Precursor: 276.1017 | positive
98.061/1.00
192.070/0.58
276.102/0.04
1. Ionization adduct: [M+H]+
2. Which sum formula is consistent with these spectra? C10H17N3O4S
3. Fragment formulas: 192.070 C7H14NO3S+; 98.061 C5H8NO+
4. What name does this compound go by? (2R,3S)-4-(ethanesulfonyl)-2-methyl-3-(3-methyl-1,2,4-oxadiazol-5-yl)morpholine
5. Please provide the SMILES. CCS(=O)(=O)N1CCOC(C)C1c1nc(C)no1
6. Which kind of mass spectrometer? Bruker timsTOF Pro 2
7. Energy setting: 20/40/60 eV combined
8. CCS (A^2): 153.3
